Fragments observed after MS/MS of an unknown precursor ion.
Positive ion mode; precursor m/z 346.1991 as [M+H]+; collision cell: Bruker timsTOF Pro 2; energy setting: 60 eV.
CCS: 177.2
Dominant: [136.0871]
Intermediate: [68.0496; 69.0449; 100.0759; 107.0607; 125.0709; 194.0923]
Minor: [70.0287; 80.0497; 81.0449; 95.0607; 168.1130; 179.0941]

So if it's [M+H]+, the molecule itself is 346.1991 - 1.0073 = 345.1918 Da.
Accurate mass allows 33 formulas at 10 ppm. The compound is C16H23N7O2 (+1.5 ppm, 9 rings plus double bonds).
Assigned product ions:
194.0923 C9H12N3O2+, loss of C7H12N4
136.0871 C7H10N3+, loss of C9H14N4O2
125.0709 C6H9N2O+, loss of C10H15N5O
107.0607 C6H7N2+, loss of C10H17N5O2
100.0759 C5H10NO+, loss of C11H14N6O; methylene-morpholinium
69.0449 C3H5N2+, loss of C13H19N5O2
68.0496 C4H6N+, loss of C12H18N6O2
Which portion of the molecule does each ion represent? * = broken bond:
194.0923 *C(=O)N1CCOC(Cn2cccn2)C1
136.0871 *C1CCCn2nc(C)nc21
107.0607 *CC(*)Cn1cccn1
100.0759 *CC1CN(*)CCO1
Verdict: C1CCn2nc(C)nc2C1NC(=O)N1CCOC(Cn2cccn2)C1 (formula C16H23N7O2).
